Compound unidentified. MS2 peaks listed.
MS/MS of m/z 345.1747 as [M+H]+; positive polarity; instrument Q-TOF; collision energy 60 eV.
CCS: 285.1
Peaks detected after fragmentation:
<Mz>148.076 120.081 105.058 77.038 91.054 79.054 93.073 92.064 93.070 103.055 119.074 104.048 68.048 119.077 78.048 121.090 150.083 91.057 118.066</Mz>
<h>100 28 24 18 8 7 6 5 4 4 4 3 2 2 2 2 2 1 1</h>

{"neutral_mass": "344.1671", "precursor_ion": "C18H25N4OS+", "fragments": "148.076 C9H10NO+, 120.081 C8H10N+, 105.058 C7H7N+", "diagnostic_ions": "77.038 = phenyl", "formula": "C18H24N4OS", "rdbe": "9", "groups": "amide, tertiary amine, aniline nitrogen, benzene ring, piperazine, thiazole", "smiles": "Cc1ncc(CN2CCN(C(=O)c3ccc(N(C)C)cc3)CC2)s1"}
